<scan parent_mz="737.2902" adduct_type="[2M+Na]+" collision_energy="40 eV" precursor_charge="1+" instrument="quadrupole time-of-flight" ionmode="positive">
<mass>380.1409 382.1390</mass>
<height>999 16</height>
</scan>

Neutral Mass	357.1511
Formula	C19H23N3O2S
